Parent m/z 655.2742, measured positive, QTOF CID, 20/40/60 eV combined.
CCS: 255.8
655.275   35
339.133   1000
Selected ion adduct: [2M+Na]+
Chemical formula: C17H20N2O4
Double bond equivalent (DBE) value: 9
